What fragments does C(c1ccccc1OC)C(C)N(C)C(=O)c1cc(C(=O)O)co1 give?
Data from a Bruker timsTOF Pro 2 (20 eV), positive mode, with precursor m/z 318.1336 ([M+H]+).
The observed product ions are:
91.0549|3; 121.0654|63; 149.0969|100; 170.0452|8
Ion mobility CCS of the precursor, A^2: 167.7
